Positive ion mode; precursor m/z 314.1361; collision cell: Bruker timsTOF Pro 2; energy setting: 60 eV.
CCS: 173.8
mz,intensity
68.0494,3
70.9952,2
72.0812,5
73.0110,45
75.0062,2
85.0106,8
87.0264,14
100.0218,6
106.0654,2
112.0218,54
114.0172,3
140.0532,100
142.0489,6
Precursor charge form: [M+H]+. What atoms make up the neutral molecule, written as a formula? C14H23N3OS2. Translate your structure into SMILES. CCC(NC(=O)N1CCSC(C)(C)C1)c1ncc(C)s1.
